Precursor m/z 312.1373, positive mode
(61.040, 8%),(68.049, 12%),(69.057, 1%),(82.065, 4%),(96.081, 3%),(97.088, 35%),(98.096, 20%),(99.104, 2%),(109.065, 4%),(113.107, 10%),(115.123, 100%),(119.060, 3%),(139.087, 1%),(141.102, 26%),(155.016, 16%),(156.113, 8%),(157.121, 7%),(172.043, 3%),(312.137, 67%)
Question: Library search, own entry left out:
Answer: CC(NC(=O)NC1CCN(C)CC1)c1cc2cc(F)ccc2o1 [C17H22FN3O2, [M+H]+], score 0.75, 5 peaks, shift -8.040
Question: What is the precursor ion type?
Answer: [M+H]+
Question: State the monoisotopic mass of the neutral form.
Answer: 311.1304
Question: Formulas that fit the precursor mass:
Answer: C14H21N3O3S (-1.1 ppm), C15H14FN7 (+1.8 ppm), C8H22N7O2PS (+2.2 ppm), C14H18F5NO (-2.7 ppm), C15H22NO4P (+4.4 ppm); 17 CHNOPSFCl formulas within 5 ppm
Question: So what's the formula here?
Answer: C14H21N3O3S
Question: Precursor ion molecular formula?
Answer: C14H22N3O3S+
Question: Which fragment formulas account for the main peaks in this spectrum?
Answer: 155.016 C7H7O2S+; 141.102 C7H13N2O+; 115.123 C6H15N2+; 98.096 C6H12N+; 97.088 C6H11N+
Question: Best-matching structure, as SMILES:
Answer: Cc1ccc(S(=O)(=O)NC(=O)NN2CCCCCC2)cc1
Question: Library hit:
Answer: tolazamide
Question: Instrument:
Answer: Orbitrap ID-X
Question: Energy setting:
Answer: NCE 20
